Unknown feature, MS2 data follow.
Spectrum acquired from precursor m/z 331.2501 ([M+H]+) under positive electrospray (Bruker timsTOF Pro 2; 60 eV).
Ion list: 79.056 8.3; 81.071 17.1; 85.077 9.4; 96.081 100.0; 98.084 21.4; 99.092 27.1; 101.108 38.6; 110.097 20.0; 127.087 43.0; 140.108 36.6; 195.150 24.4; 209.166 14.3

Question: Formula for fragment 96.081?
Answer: C6H10N+
Question: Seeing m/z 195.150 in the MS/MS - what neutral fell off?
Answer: C8H12N2
Question: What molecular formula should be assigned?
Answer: C19H30N4O
Question: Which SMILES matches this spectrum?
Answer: CN1CCN(C(=O)CC2CCN(CCc3ccccn3)CC2)CC1
